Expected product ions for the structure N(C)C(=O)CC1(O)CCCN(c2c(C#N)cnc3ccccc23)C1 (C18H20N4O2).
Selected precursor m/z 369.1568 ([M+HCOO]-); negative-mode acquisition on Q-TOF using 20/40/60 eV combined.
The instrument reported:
153.0468:30.5 C10H5N2-; 167.0606:3.0 C11H7N2-; 168.0570:8.7 C10H6N3-; 182.0726:5.3 C11H8N3-; 232.0882:2.5 C15H10N3-; 248.1227:2.3;
250.0992:100.0 C15H12N3O-; 323.1514:43.4 C18H19N4O2-
